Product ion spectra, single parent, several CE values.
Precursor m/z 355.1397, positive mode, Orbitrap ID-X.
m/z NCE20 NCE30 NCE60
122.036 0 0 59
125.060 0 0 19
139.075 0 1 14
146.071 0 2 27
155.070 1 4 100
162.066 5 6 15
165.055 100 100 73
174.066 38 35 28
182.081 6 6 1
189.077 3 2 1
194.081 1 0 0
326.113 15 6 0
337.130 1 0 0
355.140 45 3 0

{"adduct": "[M+H]+", "fragments": "326.113 C17H16N3O4+, 174.066 C9H8N3O+, 165.055 C9H9O3+, 162.066 C8H8N3O+, 146.071 C8H8N3+, 139.075 C8H11O2+, 125.060 C7H9O2+, 122.036 C7H6O2+", "formula": "C18H18N4O4", "smiles": "COc1cc(OC)cc(C(=O)N2CCc3nc4cc[nH]n4c(=O)c3C2)c1"}
